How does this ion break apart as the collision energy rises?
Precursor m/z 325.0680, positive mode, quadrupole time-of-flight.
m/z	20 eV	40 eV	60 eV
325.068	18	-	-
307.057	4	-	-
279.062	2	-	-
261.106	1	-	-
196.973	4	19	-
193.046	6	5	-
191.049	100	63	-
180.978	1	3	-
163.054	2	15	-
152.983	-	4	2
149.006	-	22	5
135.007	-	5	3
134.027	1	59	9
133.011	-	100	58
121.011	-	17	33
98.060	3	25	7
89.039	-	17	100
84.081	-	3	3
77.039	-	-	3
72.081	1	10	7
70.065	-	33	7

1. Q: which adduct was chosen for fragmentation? [M+H]+
2. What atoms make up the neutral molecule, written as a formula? C14H16N2O3S2
3. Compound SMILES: c1cccc2cc(S(=O)(=O)NCC(=O)N3CCCC3)sc12
